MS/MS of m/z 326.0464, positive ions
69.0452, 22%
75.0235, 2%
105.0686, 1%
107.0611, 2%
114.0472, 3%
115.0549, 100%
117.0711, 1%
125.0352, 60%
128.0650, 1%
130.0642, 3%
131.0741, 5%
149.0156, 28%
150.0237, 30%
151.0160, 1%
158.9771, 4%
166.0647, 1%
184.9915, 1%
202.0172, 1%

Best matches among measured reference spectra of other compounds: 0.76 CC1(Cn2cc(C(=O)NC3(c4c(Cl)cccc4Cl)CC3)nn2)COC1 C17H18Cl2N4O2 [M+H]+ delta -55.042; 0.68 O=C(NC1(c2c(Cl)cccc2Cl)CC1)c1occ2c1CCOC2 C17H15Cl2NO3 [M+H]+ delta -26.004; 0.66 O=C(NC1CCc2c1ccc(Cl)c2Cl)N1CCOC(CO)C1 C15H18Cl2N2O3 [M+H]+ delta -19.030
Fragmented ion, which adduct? [M+H]+
Molecular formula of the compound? C14H13Cl2N3O2
rdbe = 9
Elucidated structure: Cc1[nH]c(=O)[nH]c1C(=O)NC1(c2c(Cl)cccc2Cl)CC1
Instrument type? Bruker timsTOF Pro 2
Energy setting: 60 eV
CCS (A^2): 168.8
